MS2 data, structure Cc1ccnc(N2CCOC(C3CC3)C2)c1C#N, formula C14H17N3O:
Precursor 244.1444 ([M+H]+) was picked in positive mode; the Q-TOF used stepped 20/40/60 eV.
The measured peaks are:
s [30-100%]: 160.0879; 244.1450
m [5-30%]: 117.0456; 158.0729; 134.0727; 133.0757; 188.0823; 119.0611; 92.0508; 90.0354; 118.0533; 146.0724; 159.0803; 200.1192
w [0-5%]: 184.0884; 132.0694; 131.0618; 143.0615; 116.0502
Ion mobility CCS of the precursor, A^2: 158.2
